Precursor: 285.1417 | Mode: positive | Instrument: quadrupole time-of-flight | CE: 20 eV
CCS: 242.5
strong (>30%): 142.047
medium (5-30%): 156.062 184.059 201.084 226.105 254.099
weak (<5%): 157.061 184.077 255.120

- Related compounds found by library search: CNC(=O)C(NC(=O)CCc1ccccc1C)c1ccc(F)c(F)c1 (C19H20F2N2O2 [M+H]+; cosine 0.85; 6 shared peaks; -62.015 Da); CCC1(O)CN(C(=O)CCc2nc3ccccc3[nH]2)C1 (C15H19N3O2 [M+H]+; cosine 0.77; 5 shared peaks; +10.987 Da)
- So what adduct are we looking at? [M+H]+
- Possible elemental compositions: C14H18F2N2O2 (+2.8 ppm), C8H20N4O7 (+4.3 ppm), C10H25N2O3PS (+7.3 ppm), C9H21FN4O3S (+9.1 ppm), C13H20N2O5 (-9.8 ppm); 24 CHNOPSFCl formulas within 10 ppm
- Give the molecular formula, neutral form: C14H18F2N2O2
- Which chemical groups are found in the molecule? amide, benzene ring, aryl fluoride
- Candidate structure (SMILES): CCCCC(=O)NC(C(=O)NC)c1ccc(F)c(F)c1
- Identify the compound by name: N-[(3,4-difluorophenyl)(methylcarbamoyl)methyl]pentanamide
